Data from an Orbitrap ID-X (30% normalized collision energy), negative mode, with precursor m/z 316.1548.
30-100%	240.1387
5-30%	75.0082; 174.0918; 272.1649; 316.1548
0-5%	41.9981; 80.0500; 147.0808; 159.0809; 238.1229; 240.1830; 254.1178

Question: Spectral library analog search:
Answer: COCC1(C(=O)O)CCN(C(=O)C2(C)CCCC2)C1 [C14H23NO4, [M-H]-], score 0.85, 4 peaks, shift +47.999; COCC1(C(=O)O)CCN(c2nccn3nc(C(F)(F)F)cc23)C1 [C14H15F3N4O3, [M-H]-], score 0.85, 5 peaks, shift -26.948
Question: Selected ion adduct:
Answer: [M-H]-
Question: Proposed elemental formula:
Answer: C18H23NO4
Question: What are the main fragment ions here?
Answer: 272.1649 C17H22NO2-, 240.1387 C16H18NO-, 174.0918 C11H12NO-
Question: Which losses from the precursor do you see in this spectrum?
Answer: CO2 (carbon dioxide) to 272.1649
Question: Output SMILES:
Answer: COCC1(C(=O)O)CCN(C(=O)c2ccc3c(c2)CCCC3)C1
